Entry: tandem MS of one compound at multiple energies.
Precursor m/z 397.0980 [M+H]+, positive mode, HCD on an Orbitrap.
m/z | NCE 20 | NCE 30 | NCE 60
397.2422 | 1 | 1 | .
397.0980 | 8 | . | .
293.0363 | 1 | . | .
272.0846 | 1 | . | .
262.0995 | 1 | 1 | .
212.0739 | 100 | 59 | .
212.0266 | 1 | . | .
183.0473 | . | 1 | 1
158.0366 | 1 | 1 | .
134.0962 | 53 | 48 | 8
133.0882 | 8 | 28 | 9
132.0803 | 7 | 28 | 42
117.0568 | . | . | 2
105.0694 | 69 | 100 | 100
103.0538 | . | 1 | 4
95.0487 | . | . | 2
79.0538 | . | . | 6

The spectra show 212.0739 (C10H14NO2S+) as the strongest signal at low energy, with 105.0694 (C8H9+) taking its place at high energy.
Give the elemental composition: C18H21ClN2O4S
Suggested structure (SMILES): COc1ccc(NC(=O)CN(CCc2ccccc2)S(C)(=O)=O)cc1Cl
